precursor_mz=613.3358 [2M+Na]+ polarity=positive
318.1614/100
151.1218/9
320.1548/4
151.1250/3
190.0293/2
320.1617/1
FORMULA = C15H25N3OS
FRAGMENTS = 318.1614 C15H25N3NaOS+, 151.1218 C9H15N2+
NAME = 3-[(dimethylamino)methyl]-N-[2-(thiophen-2-yl)propyl]pyrrolidine-1-carboxamide
SMILES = CC(CNC(=O)N1CCC(CN(C)C)C1)c1cccs1
INSTRUMENT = Bruker timsTOF Pro 2
COLLISION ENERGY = stepped 20/40/60 eV
CCS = 247.5
